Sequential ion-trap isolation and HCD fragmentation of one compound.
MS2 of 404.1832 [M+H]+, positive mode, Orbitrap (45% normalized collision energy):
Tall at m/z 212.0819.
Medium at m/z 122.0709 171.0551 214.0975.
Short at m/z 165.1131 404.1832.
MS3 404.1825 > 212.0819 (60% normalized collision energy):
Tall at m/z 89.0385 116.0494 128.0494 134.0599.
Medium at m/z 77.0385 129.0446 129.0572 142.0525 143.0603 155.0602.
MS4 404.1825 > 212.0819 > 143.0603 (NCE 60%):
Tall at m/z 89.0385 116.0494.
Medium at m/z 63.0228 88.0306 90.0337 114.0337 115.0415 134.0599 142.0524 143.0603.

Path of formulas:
C21H22N7O2+ -(C9H12N4O)-> C12H10N3O+ -(C3H3NO)-> C9H7N2+
Empirical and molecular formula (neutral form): C21H21N7O2. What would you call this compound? 2-[6-(5-METHYL-1,3,4-OXADIAZOL-2-YL)-1H-INDOL-1-YL]-1-[4-(PYRIMIDIN-2-YL)PIPERAZIN-1-YL]ETHAN-1-ONE. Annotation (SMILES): Cc1nnc(-c2ccc3ccn(CC(=O)N4CCN(c5ncccn5)CC4)c3c2)o1.
